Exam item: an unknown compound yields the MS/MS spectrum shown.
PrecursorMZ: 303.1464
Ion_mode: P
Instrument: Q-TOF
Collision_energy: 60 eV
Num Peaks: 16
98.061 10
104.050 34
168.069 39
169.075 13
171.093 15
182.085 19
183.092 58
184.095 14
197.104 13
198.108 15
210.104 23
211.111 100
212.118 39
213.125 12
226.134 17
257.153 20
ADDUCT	[M+H]+
NEUTRAL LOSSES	NO2 (a nitro radical) to 257.153
FORMULA	C15H18N4O3
SMILES	CCc1cc(N(C)CCO)nc(-c2ccc([N+](=O)[O-])cc2)n1
